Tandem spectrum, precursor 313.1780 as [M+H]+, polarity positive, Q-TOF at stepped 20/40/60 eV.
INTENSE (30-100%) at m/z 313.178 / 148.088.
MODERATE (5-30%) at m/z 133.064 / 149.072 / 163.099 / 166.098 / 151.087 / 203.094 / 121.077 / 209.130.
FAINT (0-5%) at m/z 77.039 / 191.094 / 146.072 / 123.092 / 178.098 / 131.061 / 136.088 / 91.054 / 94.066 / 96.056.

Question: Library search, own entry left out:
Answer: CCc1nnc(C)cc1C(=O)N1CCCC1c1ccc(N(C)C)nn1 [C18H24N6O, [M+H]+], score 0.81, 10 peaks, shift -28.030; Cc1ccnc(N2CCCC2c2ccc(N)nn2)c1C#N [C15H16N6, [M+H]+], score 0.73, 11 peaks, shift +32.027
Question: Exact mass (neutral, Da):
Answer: 312.1699
Question: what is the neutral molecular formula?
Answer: C16H20N6O
Question: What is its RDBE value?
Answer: 10
Question: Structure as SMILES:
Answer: CCc1nnc(C)cc1C(=O)N1CCCC1c1ccc(N)nn1
Question: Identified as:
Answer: 6-[1-(3-ethyl-6-methylpyridazine-4-carbonyl)pyrrolidin-2-yl]pyridazin-3-amine
